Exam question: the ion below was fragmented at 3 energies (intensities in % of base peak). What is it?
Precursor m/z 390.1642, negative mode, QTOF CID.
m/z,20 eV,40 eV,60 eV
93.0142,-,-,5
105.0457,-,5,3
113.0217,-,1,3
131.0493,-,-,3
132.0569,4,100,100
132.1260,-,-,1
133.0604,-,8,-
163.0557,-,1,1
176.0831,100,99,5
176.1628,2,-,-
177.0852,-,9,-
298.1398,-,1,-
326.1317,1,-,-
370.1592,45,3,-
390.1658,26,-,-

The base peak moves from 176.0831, C9H10N3O-, at the lowest energy to 132.0569, C7H6N3-, at the highest.
Question: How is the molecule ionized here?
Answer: [M-H]-
Question: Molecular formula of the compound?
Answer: C20H23F2N3O3
Question: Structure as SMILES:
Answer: CC1Cc2c(C(=O)NC3(c4ccc(F)cc4F)CCOCC3)n[nH]c2C(C)O1
